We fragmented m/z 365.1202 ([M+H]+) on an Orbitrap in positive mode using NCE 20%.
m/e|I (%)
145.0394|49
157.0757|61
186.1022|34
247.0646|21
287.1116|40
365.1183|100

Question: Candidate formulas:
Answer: C20H14F2N4O (-1.8 ppm), C14H22ClFN4O2S (-1.9 ppm), C15H17FN6O2S (+3.2 ppm), C22H18ClFN2 (-3.7 ppm); 57 CHNOPSFCl formulas within 5 ppm
Question: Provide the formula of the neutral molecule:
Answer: C20H14F2N4O
Question: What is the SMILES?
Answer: O=C(c1cc2c(F)ccc(F)c2[nH]1)N1Cc2cnn(-c3ccccc3)c2C1
